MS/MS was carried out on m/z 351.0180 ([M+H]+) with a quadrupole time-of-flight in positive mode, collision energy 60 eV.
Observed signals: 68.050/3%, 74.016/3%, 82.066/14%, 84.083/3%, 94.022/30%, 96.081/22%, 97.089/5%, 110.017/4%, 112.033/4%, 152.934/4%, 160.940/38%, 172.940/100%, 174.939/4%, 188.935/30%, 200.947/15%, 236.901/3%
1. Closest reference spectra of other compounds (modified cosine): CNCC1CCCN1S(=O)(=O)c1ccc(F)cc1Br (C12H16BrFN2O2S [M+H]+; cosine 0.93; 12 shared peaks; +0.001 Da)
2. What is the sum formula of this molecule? C12H16BrFN2O2S
3. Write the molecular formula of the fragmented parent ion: C12H17BrFN2O2S+
4. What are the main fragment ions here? 172.940 C6H3BrF+, 96.081 C6H10N+, 94.022 C6H3F+
5. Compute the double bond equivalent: 5
6. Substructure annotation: primary amine, sulfonamide, benzene ring, piperidine, aryl fluoride, aryl bromide
7. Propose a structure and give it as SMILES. NCC1CCN(S(=O)(=O)c2c(F)cccc2Br)CC1
